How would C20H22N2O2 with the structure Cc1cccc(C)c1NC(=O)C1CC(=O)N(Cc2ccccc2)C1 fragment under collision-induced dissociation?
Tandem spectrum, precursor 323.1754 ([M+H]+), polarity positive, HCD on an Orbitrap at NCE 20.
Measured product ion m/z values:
91.054; 100% C7H7+
120.080; 16% C8H10N+
204.102; 5% C12H14NO2+
294.149; 3% C19H20NO2+
323.175; 21% C20H23N2O2+
